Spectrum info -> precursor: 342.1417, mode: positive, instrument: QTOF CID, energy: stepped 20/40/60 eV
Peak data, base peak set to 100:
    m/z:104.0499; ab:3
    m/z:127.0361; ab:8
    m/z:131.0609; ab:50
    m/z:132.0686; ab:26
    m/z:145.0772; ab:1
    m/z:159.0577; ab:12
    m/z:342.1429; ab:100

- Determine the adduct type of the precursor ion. [M+H]+
- Neutral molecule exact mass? 341.1340
- Proposed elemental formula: C19H17F2N3O
- Molecular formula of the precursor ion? C19H18F2N3O+
- Give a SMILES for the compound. N(Cc1ccc(F)cc1F)(C(=O)Cc1c[nH]c2ncccc12)C1CC1
